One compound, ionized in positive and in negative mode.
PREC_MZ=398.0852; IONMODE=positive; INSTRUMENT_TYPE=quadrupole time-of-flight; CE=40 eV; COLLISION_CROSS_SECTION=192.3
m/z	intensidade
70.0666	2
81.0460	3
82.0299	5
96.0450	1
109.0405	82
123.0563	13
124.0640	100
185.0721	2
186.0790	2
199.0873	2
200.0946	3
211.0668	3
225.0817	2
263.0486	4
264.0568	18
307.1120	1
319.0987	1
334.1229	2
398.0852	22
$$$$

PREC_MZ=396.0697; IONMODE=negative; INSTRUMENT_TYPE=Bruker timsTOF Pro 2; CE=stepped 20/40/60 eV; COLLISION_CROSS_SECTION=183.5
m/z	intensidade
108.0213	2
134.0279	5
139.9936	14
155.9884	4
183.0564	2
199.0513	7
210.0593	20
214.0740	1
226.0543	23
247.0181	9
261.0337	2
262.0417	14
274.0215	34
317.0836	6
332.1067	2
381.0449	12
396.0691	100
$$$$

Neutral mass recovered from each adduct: 397.0779 from 398.0852 as [M+H]+, 397.0770 from 396.0697 as [M-H]-.
Q: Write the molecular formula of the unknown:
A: C16H19N3O5S2
Q: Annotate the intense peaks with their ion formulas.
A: from the [M-H]- precursor, 381.0449 C15H15N3O5S2-, 274.0215 C10H12NO4S2-, 247.0181 C11H7N2O3S-, 210.0593 C10H12NO2S-, 134.0279 C4H8NO2S-
Q: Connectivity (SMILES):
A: COc1ccc(NS(=O)(=O)c2ccc(S(=O)(=O)N3CCCC3)cc2)cn1
